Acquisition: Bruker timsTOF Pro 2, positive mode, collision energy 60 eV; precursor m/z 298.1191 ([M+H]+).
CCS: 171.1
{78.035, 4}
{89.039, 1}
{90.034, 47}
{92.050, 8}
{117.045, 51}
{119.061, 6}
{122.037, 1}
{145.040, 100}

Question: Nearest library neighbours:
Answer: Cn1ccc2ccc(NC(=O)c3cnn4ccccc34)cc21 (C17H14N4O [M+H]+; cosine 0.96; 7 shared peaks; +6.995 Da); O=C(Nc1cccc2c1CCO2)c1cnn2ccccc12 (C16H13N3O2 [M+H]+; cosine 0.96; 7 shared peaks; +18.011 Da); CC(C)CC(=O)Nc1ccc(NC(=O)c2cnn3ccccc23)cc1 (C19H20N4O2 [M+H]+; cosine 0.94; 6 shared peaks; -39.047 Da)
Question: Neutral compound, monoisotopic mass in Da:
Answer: 297.1113
Question: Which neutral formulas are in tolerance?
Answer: C16H15N3O3 (+1.6 ppm), C14H20NO4P (-3.9 ppm), C10H16N7O2P (+5.1 ppm), C9H20FN5OS2 (+8.4 ppm); 33 CHNOPSFCl formulas within 10 ppm
Question: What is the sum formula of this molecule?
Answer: C16H15N3O3
Question: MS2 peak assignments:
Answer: 145.040 C8H5N2O+; 117.045 C7H5N2+; 90.034 C6H4N+
Question: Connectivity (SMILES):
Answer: COc1cc(NC(=O)c2cnn3ccccc23)cc(OC)c1
